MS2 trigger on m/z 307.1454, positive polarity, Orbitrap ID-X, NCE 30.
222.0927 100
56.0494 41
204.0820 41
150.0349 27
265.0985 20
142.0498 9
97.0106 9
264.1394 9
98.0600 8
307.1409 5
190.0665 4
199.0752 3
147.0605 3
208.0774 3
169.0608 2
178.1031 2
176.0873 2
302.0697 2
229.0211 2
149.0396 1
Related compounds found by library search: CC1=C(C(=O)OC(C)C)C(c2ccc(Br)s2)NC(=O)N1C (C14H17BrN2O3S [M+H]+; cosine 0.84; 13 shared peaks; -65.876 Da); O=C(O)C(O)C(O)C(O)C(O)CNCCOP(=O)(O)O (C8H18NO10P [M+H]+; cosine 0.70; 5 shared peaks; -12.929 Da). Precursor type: [M+H]+. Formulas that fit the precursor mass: C8H21ClF2N6O2 (-0.4 ppm), C16H19FN2O3 (+0.5 ppm), C14H21F3N2S (+1.2 ppm), C11H22F4N2OS (-2.5 ppm), C14H24FO4P (-4.9 ppm); 19 CHNOPSFCl formulas within 5 ppm. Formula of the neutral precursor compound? C16H19FN2O3. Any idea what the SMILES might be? CC1=C(C(=O)OC(C)C)C(c2ccccc2F)NC(=O)N1C.
